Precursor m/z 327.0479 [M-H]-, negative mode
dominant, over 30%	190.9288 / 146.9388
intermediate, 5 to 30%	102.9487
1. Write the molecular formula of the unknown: C16H13ClN4S
2. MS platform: Orbitrap ID-X
3. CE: NCE 20%
